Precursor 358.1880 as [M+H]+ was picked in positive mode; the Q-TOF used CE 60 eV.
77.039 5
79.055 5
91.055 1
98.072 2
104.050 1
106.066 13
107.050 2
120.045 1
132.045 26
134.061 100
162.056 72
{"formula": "C18H23N5O3", "fragments": "162.056 C9H8NO2+; 134.061 C8H8NO+; 132.045 C8H6NO+; 106.066 C7H8N+; 77.039 C6H5+", "smiles": "Cn1cnnc1CC1(O)CCCN(Cc2ccc3c(c2)NC(=O)CO3)C1"}
